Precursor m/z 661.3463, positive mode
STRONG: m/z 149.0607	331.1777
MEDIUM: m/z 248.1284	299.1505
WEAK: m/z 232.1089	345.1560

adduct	[2M+H]+
formula	C17H22N4O3
precursor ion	C34H45N8O6+
smiles	COCc1ccc(C(=O)N2CC(OC)CC2c2nncn2C)cc1
instrument	Bruker timsTOF Pro 2
collision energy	20/40/60 eV combined
ccs	251.0
